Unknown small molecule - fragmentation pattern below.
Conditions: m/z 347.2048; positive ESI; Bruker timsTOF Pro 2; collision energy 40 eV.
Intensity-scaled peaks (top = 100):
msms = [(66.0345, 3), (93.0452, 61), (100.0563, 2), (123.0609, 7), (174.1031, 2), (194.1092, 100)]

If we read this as [M+H]+, the neutral should be 347.2048 - 1.0073 = 346.1975 Da.
Candidates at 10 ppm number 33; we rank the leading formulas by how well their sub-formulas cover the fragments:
C19H24F2N4 +1.8 ppm, 100%
C18H29ClF2N2 -3.5 ppm, 100%
C16H25F3N4O -1.5 ppm, 99%
Candidate C19H24F2N4 preferred (+1.8 ppm, RDBE 9); candidates such as C18H29ClF2N2 achieve the same coverage only with more heteroatom kinds.
Which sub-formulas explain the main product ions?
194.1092 C10H13FN3+, loss of C9H12FN
123.0609 C8H8F+, loss of C11H17FN4
93.0452 C5H5N2+, loss of C14H20F2N2
Here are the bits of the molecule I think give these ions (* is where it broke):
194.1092 *CC1CC(F)CN1Cc1cncnc1
123.0609 *Cc1cc(C)ccc1F
93.0452 *Cc1cncnc1
Everything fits Cc1ccc(F)c(CN(C)CC2CC(F)CN2Cc2cncnc2)c1, a C19H24F2N4 molecule.
